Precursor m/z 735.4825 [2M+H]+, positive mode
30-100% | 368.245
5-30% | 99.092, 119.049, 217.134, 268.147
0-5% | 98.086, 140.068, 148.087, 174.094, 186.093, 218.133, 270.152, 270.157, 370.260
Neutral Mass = 367.2372
Formula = C21H29N5O
Fragments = 368.245 C21H30N5O+; 217.134 C13H17N2O+; 119.049 C8H7O+
Smiles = CN1CCN(Cc2cccc(C(=O)N3CCCC(c4ccn[nH]4)C3)c2)CC1
Instrument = Bruker timsTOF Pro 2
Collision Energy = 60 eV
Ccs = 266.1
